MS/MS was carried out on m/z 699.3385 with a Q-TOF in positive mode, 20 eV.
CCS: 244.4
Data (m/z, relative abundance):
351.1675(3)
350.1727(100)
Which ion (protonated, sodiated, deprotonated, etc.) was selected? [2M+H]+
Identify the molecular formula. C18H19N7O
